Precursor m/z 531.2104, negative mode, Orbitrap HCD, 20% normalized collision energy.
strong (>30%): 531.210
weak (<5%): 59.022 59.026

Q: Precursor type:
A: [M-H]-
Q: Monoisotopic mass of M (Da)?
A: 532.2198
Q: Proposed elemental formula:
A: C29H27F3N6O
Q: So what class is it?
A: Benzene and substituted derivatives / Anilides
Q: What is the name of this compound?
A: Ponatinib
Q: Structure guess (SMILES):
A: Cc1ccc(C(=O)Nc2ccc(CN3CCN(C)CC3)c(C(F)(F)F)c2)cc1C#Cc1cnc2cccnn12
